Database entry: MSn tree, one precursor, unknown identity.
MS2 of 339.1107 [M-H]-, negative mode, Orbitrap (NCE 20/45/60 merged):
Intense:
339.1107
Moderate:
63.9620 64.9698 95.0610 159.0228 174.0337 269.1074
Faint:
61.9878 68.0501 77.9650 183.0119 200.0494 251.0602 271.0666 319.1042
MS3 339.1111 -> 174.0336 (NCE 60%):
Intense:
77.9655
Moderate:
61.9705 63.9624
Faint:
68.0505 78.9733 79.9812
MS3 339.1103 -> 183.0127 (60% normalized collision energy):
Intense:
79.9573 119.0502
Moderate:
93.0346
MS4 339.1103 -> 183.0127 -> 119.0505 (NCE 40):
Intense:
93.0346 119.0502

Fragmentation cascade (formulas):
C12H18F3N4O2S- -(C7H10F3N)-> C5H8N3O2S-
Write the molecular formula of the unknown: C12H19F3N4O2S
Top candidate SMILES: Cc1cnn(C)c1S(=O)(=O)NC1CCN(CC(F)(F)F)CC1
